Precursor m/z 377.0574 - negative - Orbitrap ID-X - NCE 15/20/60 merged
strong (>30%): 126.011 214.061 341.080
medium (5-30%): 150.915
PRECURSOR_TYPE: [M+Cl]-
Formula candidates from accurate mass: C8H16F5N4O3P (-0.1 ppm), C17H15ClN4O2 (-1.0 ppm), C9H17Cl2FN8O (-1.9 ppm), C14H24ClFO2S2 (-3.0 ppm), C11H19FN2O7S (-5.0 ppm); 50 CHNOPSFCl formulas within 5 ppm
MolecularFormula: C17H15ClN4O2
What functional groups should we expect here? urea; benzene ring; aryl chloride
Structure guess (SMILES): Cn1nc(CNC(=O)Nc2ccccc2Cl)c2ccccc2c1=O
